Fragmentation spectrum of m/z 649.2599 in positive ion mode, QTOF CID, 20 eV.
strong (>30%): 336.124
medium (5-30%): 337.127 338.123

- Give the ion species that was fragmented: [2M+Na]+
- Anyone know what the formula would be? C15H23NO4S
